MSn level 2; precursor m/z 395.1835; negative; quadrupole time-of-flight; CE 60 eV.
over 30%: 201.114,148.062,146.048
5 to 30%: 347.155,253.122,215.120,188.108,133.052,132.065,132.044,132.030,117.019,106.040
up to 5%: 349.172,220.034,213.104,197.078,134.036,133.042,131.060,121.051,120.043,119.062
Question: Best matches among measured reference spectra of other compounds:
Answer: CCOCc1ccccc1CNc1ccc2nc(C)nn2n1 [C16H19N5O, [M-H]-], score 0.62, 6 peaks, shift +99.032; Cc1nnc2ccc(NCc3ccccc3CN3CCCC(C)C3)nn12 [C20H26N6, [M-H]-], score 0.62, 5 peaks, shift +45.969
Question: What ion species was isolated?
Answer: [M+HCOO]-
Question: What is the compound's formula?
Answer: C19H22N6O
Question: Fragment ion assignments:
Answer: 253.122 C13H13N6-, 188.108 C12H14NO-, 148.062 C6H6N5-, 146.048 C6H4N5-, 133.052 C6H5N4-, 132.044 C8H6NO-, 132.030 C5H2N5-, 117.019 C5HN4-
Question: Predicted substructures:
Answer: amide, benzene ring, pyrazole, pyrimidine
Question: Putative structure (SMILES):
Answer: Cn1cc2c(NCc3cccc(NC(=O)C4CCCC4)c3)ncnc2n1
